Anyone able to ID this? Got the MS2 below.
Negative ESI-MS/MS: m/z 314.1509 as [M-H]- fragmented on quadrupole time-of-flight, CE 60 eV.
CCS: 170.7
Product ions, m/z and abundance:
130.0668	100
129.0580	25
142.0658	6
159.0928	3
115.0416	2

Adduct [M-H]- -> M = 314.1509 + 1.0073 = 315.1582 Da
34 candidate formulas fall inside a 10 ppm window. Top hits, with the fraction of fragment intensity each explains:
C17H21N3O3 -0.4 ppm, 100%
C13H17N9O +8.2 ppm, 100%
C15H18FN7 -8.2 ppm, 100%
The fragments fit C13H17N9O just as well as C17H21N3O3, but the true formula is C17H21N3O3 (-0.4 ppm, RDBE 9).
Annotated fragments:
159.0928 C10H11N2-, loss of C7H9NO3
142.0658 C10H8N-, loss of C7H12N2O3
130.0668 C9H8N-, loss of C8H12N2O3
129.0580 C9H7N-, loss of C8H13N2O3
Each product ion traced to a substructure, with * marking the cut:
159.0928 *NCCc1cc2ccccc2[nH]1
142.0658 *CCc1cc2ccccc2[nH]1
130.0668 *Cc1cc2ccccc2[nH]1
129.0580 *Cc1cc2ccccc2[nH]1
Conclusion: (2R,4S)-1-acetyl-4-hydroxy-N-[2-(1H-indol-2-yl)ethyl]pyrrolidine-2-carboxamide, C17H21N3O3, CC(=O)N1CC(O)CC1C(=O)NCCc1cc2ccccc2[nH]1.
